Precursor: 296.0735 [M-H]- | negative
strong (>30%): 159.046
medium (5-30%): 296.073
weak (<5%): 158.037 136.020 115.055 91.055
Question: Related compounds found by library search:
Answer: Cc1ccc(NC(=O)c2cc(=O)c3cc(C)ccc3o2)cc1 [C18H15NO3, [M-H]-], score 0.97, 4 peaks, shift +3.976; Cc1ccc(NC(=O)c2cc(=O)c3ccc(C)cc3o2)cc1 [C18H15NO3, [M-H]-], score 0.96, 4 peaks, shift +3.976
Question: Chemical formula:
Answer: C17H12FNO3
Question: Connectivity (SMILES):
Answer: Cc1ccc2oc(C(=O)Nc3ccc(F)cc3)cc(=O)c2c1
Question: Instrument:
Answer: Bruker timsTOF Pro 2
Question: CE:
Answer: stepped 20/40/60 eV
Question: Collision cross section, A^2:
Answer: 170.7
